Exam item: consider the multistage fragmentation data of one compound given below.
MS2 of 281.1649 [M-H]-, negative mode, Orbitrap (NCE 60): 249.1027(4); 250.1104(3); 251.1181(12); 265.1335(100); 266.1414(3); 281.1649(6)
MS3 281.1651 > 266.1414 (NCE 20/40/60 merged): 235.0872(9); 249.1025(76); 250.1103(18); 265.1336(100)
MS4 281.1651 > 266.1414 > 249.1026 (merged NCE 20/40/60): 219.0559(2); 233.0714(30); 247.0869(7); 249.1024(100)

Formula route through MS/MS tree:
C18H21N2O- -(CH3)-> C17H18N2O- -(CH5)-> C16H13N2O-
- What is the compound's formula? C18H22N2O
- Which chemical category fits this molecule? Phenylpropanes
- Compound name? Malonoben
- Assigned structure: CC(C)(C)c1cc(C=C(C#N)C#N)cc(C(C)(C)C)c1O
